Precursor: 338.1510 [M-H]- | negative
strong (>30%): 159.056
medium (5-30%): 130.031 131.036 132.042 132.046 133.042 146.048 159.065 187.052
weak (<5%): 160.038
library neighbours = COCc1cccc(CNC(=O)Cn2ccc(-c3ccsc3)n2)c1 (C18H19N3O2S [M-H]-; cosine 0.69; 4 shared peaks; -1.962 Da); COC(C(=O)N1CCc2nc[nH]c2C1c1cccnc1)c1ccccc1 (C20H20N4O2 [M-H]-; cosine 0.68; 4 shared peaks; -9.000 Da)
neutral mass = 339.1583
formula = C19H21N3O3
fragments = 187.052 C10H7N2O2-, 159.056 C9H7N2O-, 146.048 C8H6N2O-, 133.042 C7H5N2O-, 132.046 C8H6NO-, 131.036 C8H5NO-, 130.031 C8H4NO-
smiles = CCCOc1ccccc1NC(=O)Cn1c(C)cc(C)c(C#N)c1=O
instrument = Bruker timsTOF Pro 2
collision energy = 60 eV
ccs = 177.9
